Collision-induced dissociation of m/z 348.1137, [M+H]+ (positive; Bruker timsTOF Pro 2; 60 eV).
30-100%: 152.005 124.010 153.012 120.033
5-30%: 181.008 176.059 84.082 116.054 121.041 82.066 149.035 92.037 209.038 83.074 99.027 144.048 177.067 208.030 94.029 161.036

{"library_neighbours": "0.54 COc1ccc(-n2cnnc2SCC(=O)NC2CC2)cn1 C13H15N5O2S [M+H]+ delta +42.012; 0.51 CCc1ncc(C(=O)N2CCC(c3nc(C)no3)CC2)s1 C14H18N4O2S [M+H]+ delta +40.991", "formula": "C15H17N5O3S", "precursor_ion": "C15H18N5O3S+", "fragments": "152.005 C4H2N5S+; 144.048 C6H10NOS+; 116.054 C5H10NS+; 99.027 C5H7S+; 84.082 C5H10N+; 83.074 C5H9N+; 82.066 C5H8N+", "name": "3-{[1-(2,3-dihydro-1,4-benzodioxin-6-yl)-1H-1,2,3,4-tetrazol-5-yl]sulfanyl}azepan-2-one", "smiles": "O=C1NCCCCC1Sc1nnnn1-c1ccc2c(c1)OCCO2"}
